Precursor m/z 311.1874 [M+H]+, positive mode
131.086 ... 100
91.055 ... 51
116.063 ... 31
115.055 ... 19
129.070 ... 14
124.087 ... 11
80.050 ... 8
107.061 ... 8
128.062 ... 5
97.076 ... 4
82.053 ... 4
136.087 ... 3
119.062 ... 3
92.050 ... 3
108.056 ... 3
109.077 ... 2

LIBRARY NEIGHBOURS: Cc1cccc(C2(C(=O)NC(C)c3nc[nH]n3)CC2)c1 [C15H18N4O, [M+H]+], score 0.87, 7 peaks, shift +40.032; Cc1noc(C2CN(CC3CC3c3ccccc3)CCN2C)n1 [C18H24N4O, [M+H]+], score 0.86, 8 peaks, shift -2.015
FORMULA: C18H22N4O
FRAGMENTS: 131.086 C10H11+; 129.070 C10H9+; 128.062 C10H8+; 124.087 C6H10N3+; 116.063 C9H8+; 115.055 C9H7+; 107.061 C6H7N2+; 91.055 C7H7+
SMILES: O=C(Cc1ccc2c(c1)CCC2)Nc1cn[nH]c1C1CCNC1
INSTRUMENT: Bruker timsTOF Pro 2
COLLISION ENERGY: 60 eV
CCS: 176.1
